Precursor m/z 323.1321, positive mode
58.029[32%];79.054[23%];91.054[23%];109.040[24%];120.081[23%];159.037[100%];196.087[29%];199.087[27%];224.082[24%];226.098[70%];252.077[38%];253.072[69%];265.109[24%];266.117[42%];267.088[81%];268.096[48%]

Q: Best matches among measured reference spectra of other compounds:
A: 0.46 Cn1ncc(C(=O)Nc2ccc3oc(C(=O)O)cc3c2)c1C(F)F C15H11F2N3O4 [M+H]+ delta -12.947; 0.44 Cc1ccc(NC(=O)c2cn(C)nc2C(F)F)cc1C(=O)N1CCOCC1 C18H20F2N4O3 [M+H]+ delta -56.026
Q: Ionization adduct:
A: [M+H]+
Q: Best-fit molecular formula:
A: C15H16F2N4O2
Q: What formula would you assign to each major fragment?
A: 268.096 C14H12N4O2+; 267.088 C14H11N4O2+; 266.117 C15H14N4O+; 253.072 C13H9N4O2+; 252.077 C14H10N3O2+; 226.098 C13H12N3O+; 159.037 C6H5F2N2O+; 58.029 C2H4NO+
Q: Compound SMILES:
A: CNC(=O)c1ccc(C)c(NC(=O)c2cn(C)nc2C(F)F)c1
Q: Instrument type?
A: Orbitrap ID-X
Q: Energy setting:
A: NCE 60
